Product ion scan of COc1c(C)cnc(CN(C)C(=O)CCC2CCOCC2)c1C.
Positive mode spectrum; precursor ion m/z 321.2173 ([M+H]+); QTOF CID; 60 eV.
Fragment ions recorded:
77.0389 571
79.0545 92
91.0546 284
93.0702 617
94.0417 49
95.0862 52
120.0813 1000
150.0919 415
Ion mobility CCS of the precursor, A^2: 182.4
